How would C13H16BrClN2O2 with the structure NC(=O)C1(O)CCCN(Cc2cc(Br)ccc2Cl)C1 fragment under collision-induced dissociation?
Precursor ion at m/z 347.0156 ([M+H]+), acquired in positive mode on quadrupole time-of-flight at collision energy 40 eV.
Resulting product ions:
**Big peaks [30-100%]** 204.9246,202.9268 [C7H5BrCl+]
**Mid-size peaks [5-30%]** 303.9921,301.9933 [C12H14BrClNO+]
**Small peaks [0-5%]** 98.0607 [C5H8NO+]
CCS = 166.7
